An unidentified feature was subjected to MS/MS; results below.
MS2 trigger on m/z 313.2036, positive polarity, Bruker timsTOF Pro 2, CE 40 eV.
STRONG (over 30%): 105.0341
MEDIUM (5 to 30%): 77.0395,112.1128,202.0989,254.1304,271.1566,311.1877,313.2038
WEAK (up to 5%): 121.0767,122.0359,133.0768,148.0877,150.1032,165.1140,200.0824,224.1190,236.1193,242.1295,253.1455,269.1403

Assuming [M+H]+, subtracting the adduct gives 313.2036 - 1.0073 = 312.1963 Da for the neutral.
10 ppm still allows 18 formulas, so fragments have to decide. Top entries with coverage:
C15H25FN4O2 +0.5 ppm, 75%
C10H26ClFN8 +3.3 ppm, 80%
C18H24N4O +4.2 ppm, 98%
Most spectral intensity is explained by C18H24N4O; it sits at +4.2 ppm with RDBE 9.
With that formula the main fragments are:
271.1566 C15H19N4O+, loss of propene (C3H6)
254.1304 C15H16N3O+, loss of C3H9N
253.1455 C15H17N4+, loss of C3H8O
242.1295 C14H16N3O+, loss of C4H9N
236.1193 C15H14N3+, loss of C3H11NO
202.0989 C11H12N3O+, loss of C7H13N
112.1128 C7H14N+, loss of C11H11N3O
105.0341 C7H5O+, loss of C11H20N4; benzoyl
77.0395 C6H5+, loss of C12H20N4O; phenyl
For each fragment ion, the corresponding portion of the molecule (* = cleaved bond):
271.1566 *N1CCCC(c2n[nH]cc2NC(=O)c2ccccc2)C1
254.1304 *CCCC(C*)c1n[nH]cc1NC(=O)c1ccccc1
202.0989 *C(*)c1n[nH]cc1NC(=O)c1ccccc1
105.0341 *C(=O)c1ccccc1
With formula C18H24N4O, the structure that explains the spectrum is CC(C)N1CCCC(c2n[nH]cc2NC(=O)c2ccccc2)C1.
